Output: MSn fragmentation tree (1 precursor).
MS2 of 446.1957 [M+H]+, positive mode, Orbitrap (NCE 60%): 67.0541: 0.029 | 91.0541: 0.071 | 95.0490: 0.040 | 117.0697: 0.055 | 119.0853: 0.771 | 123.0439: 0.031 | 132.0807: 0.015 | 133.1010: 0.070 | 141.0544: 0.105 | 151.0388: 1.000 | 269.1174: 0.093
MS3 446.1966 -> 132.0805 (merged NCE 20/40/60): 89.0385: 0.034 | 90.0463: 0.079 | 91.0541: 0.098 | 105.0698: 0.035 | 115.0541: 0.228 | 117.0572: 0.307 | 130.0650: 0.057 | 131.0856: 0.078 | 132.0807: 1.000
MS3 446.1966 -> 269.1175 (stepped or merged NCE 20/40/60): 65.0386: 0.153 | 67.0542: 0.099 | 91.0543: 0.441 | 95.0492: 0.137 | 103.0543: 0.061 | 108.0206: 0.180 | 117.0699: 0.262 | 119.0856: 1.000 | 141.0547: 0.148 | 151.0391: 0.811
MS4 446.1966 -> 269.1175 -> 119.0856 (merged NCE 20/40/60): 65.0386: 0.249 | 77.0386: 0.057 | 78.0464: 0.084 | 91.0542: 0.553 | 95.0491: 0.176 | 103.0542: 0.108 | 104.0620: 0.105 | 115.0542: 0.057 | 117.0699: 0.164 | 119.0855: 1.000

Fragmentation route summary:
C27H28NO5+ -(C18H18O5)-> C9H10N+
C27H28NO5+ -(C10H11NO2)-> C17H17O3+ -(C8H6O3)-> C9H11+
What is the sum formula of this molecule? C27H27NO5
Identify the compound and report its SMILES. COc1ccc(C(=O)NC2(C(=O)O)Cc3ccccc3C2)cc1OCCc1cccc(C)c1
